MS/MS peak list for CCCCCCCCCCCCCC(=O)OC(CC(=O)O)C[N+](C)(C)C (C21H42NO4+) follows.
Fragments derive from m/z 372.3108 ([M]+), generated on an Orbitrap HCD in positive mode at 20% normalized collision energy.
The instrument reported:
DOMINANT, 30-100%: 85.0282 [C4H5O2+] / 372.3103 [C21H42NO4+]
INTERMEDIATE, 5-30%: 60.0806 [C3H10N+] / 313.2374 [C18H33O4+]
MINOR, 0-5%: 211.2056 [C14H27O+]
